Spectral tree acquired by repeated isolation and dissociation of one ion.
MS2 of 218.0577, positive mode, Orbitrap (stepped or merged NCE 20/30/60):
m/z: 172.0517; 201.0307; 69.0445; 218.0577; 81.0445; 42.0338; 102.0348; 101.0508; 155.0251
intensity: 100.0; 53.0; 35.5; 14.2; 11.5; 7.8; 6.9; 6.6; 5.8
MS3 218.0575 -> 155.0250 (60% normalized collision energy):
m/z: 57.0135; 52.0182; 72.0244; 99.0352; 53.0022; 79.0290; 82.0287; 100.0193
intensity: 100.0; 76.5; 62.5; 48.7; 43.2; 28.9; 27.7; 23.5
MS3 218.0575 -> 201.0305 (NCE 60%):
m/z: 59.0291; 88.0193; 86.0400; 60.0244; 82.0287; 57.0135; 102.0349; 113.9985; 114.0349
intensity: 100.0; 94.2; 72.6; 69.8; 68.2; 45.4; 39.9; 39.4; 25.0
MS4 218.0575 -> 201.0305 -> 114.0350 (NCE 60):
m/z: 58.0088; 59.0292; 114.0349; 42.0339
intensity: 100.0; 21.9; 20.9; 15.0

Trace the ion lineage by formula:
C7H9FN3O4+ -(CH5NO2)-> C6H4FN2O2+
C7H9FN3O4+ -(H3N)-> C7H6FN2O4+
Precursor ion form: [M+H]+. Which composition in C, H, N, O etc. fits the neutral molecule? C7H8FN3O4. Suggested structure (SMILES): NC(Cn1cc(F)c(=O)[nH]c1=O)C(=O)O. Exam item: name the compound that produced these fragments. (S)-(-)-5-fluorowillardiine.
